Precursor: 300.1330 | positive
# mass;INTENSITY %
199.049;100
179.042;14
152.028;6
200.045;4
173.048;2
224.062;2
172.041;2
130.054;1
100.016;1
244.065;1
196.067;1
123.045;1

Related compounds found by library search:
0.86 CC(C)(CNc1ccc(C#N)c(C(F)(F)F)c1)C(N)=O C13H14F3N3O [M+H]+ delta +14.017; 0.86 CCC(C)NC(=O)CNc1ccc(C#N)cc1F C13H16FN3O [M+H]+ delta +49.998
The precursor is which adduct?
[M+H]+
Exact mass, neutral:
299.1245
MolecularFormula:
C14H16F3N3O
Assigned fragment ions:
199.049 C9H6F3N2+, 179.042 C9H5F2N2+
Give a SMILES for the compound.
CC(C)(C)NC(=O)CNc1ccc(C#N)c(C(F)(F)F)c1
Instrument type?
Bruker timsTOF Pro 2
CE:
40 eV
CCS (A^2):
172.4
